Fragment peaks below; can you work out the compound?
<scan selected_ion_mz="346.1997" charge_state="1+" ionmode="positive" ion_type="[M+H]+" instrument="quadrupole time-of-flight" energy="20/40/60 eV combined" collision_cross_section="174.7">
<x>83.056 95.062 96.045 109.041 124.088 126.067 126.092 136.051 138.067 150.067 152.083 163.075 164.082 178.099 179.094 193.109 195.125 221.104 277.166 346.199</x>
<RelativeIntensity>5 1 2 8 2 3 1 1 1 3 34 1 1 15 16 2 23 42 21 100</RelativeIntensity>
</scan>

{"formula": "C16H23N7O2", "smiles": "COc1ccnc(N2CCN(C(=O)C(C(C)C)n3cncn3)CC2)n1"}
